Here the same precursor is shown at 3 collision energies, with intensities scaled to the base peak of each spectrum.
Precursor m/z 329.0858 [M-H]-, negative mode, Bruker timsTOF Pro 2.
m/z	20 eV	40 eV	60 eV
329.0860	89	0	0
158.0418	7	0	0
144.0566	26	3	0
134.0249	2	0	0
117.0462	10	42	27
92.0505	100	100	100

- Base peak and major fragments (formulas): 144.0566 C8H6N3-, 92.0505 C6H6N-
- Identify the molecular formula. C16H12F2N4O2
- Resolved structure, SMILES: O=C(Nc1ccc(OC(F)F)cc1)c1cnn(-c2ccccc2)n1
